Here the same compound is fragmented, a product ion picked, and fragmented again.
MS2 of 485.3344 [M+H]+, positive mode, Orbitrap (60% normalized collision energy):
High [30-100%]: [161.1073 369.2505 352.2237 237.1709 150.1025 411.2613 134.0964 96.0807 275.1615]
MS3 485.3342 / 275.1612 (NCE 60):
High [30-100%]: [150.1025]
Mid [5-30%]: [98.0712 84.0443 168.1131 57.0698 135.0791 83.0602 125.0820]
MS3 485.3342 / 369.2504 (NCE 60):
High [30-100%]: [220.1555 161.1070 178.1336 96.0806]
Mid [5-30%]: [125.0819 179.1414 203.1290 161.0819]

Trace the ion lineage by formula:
C25H41N8O2+, minus C12H22N2O gives C13H19N6O+
C25H41N8O2+, minus C6H12O2 gives C19H29N8+
- What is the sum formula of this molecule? C25H40N8O2
- Any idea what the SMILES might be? CC(=O)NC1CC(NC(C)(C)C)CCC1N1CCC(Nc2ncnc3cc(C(C)(C)C)nn23)C1=O
